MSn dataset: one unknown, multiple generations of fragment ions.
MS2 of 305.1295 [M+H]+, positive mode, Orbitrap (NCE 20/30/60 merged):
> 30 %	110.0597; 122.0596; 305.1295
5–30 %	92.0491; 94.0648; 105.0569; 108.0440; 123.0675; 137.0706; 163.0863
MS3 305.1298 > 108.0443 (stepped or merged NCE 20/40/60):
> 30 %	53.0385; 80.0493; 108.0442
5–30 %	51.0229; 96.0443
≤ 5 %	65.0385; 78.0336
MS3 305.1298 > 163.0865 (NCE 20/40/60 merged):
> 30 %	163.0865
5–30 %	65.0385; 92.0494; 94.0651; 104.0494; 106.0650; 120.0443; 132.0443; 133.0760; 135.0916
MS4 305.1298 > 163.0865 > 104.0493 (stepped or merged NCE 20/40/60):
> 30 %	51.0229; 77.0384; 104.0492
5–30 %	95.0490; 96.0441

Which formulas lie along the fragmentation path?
C16H18FN2O3+ -(C10H12FNO2)-> C6H6NO+
C16H18FN2O3+ -(C7H7FO2)-> C9H11N2O+ -(C2H5NO)-> C7H6N+
Formula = C16H17FN2O3
Name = 2-(4-FLUOROPHENOXY)-N-[(2-METHOXYPYRIDIN-3-YL)METHYL]-N-METHYLACETAMIDE
Smiles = COc1ncccc1CN(C)C(=O)COc1ccc(F)cc1
